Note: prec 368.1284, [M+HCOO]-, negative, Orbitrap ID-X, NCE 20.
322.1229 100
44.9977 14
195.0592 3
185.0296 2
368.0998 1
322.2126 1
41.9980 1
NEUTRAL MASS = 323.1304
FORMULA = C15H21N3O3S
PRECURSOR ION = C16H22N3O5S-
NEUTRAL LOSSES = CH2O2 (formic acid from the adduct) to 322.1229
RDBE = 7
GROUPS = amide, alcohol, piperidine, thiazole
SMILES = NC(=O)C1(O)CCN(C(=O)c2scnc2C2CCCC2)CC1
NAME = 1-(4-cyclopentyl-1,3-thiazole-5-carbonyl)-4-hydroxypiperidine-4-carboxamide
